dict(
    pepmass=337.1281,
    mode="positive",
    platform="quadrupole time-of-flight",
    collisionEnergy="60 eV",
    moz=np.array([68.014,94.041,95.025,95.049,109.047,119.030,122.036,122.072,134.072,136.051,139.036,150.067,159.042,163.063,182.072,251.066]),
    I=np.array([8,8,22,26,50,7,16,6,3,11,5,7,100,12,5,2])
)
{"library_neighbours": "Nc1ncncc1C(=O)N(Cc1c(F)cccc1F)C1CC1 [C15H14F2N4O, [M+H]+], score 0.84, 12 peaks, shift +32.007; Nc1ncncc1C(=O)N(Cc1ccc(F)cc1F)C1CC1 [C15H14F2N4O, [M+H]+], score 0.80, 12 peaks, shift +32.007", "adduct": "[M+H]+", "formula": "C16H15F3N4O", "fragments": "163.063 C7H7N4O+, 159.042 C8H6F3+, 122.036 C5H4N3O+", "groups": "amide; benzene ring; pyrimidine; trifluoromethyl", "smiles": "Nc1ncncc1C(=O)N(Cc1ccc(C(F)(F)F)cc1)C1CC1"}
